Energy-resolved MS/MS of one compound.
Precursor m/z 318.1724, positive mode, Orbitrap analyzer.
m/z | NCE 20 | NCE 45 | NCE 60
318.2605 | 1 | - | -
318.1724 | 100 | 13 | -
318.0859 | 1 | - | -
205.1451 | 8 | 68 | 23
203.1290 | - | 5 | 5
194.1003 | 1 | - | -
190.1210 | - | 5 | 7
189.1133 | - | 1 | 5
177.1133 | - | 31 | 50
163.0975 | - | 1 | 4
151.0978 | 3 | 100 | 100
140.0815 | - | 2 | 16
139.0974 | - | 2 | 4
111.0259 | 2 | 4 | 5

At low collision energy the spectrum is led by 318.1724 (C16H21FN5O+); at high energy, 151.0978 (C7H11N4+) takes over.
Adduct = [M+H]+
Formula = C16H20FN5O
Name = 2-(3-{[(5-fluoropyridin-2-yl)oxy]methyl}pyrrolidin-1-yl)-N,N-dimethylpyrimidin-4-amine
Smiles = CN(C)c1ccnc(N2CCC(COc3ccc(F)cn3)C2)n1
